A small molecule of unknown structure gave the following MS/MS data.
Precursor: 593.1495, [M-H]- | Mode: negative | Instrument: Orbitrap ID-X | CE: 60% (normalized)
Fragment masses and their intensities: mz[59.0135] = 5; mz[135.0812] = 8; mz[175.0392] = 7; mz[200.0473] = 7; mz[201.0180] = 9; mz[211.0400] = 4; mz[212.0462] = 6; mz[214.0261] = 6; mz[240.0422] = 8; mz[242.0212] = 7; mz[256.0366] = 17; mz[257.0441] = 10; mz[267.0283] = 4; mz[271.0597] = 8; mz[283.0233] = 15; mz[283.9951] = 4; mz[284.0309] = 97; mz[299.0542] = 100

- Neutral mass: 594.1585
- Which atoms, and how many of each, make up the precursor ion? C27H29O15-
- Write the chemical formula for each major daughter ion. 299.0542 C16H11O6-; 284.0309 C15H8O6-; 256.0366 C14H8O5-
- Going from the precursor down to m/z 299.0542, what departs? C11H18O9
- Elemental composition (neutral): C27H30O15
- Determine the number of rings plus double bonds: 13
- Groups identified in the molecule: phenol; alcohol; methoxy; glycoside; benzene ring
- Give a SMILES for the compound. COc1cc(OC2OC(COC3OCC(O)(CO)C3O)C(O)C(O)C2O)c2c(-c3ccc(O)c(O)c3)cc(=O)oc2c1
- List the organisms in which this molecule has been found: Hintonia standleyana, Hintonia latiflora
